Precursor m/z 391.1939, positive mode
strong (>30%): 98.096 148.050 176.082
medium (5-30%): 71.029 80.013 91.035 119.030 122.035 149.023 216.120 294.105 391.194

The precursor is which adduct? [M+H]+. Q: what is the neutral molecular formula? C20H24F2N4O2. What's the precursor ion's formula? C20H25F2N4O2+. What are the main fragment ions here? 216.120 C11H16F2NO+; 176.082 C9H10N3O+; 148.050 C7H6N3O+; 98.096 C6H12N+; 91.035 C4H5F2+. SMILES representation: O=C(C1CC(F)(F)C1)N1CCC(COc2ccc3nc(C4CC4)cn3n2)CC1. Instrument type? Orbitrap ID-X, MSn scans merged into one pseudo-MS2. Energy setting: NCE 20/30/40/60 merged.
